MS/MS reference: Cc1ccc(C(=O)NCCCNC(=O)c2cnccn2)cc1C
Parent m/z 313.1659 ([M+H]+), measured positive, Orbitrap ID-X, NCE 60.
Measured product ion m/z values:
dominant [above 30% of base peak]:
133.0644
intermediate [5-30%]:
105.0695; 123.0801; 133.0759
minor [below 5%]:
79.0538; 103.0536
